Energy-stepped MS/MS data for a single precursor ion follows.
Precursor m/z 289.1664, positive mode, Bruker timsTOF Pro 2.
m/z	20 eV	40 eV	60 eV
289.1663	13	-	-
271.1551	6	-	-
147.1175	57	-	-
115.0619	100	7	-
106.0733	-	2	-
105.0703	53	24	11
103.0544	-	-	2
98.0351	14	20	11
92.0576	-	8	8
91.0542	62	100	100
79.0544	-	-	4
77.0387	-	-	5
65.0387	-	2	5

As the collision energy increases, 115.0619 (C3H7N4O+) gives way to 91.0542 (C7H7+) as the dominant ion.
adduct	[M+H]+
formula	C15H20N4O2
smiles	C(=O)(NCc1n[nH]c(=O)[nH]1)C(CC(C)C)c1ccccc1
name	4-methyl-N-[(5-oxo-4,5-dihydro-1H-1,2,4-triazol-3-yl)methyl]-2-phenylpentanamide
